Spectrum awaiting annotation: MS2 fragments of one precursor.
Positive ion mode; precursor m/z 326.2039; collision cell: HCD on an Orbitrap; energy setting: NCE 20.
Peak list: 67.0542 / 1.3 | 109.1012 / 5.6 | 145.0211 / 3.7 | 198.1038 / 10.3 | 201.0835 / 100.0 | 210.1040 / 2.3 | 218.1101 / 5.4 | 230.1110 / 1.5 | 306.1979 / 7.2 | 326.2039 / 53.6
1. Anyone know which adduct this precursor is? [M+H-H2O]+
2. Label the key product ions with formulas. 306.1979 C17H25FN3O+, 201.0835 C9H11F2N2O+, 198.1038 C9H13FN3O+
3. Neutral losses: FH (hydrogen fluoride) to 306.1979
4. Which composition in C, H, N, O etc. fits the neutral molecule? C17H27F2N3O2
5. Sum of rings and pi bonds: 5
6. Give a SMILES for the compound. CC(C)Cn1ncc(C(=O)NCC2(O)CCCCCC2)c1C(F)F
